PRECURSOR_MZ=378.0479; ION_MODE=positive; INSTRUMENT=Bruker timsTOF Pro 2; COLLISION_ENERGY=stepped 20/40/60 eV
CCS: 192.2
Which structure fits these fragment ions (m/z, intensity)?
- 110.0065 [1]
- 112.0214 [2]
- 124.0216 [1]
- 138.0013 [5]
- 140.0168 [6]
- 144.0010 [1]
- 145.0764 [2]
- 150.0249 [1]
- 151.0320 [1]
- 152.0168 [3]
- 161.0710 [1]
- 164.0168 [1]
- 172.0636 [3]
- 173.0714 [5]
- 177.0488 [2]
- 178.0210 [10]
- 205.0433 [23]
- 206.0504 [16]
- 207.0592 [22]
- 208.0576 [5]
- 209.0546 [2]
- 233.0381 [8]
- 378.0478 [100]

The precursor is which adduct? [M+H]+. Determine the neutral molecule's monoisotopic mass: 377.0401. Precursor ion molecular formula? C17H14ClFN3O2S+. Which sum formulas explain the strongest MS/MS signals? 233.0381 C11H9N2O2S+, 205.0433 C10H9N2OS+. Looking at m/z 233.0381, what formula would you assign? C11H9N2O2S+. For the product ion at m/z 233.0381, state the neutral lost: C6H5ClFN. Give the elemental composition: C17H13ClFN3O2S. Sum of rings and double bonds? 12. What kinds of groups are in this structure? amide; benzene ring; thiophene; pyrimidine; aryl fluoride; aryl chloride. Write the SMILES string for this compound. Cc1c(C(=O)Nc2ccc(F)c(Cl)c2)sc2nc3n(c(=O)c12)CCC3.
